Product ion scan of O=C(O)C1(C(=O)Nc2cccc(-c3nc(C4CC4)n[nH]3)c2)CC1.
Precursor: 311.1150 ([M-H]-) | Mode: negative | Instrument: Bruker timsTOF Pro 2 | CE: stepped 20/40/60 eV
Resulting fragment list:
198.091 4
199.099 26
225.078 9
267.126 100
311.115 8
Collision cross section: 183.8
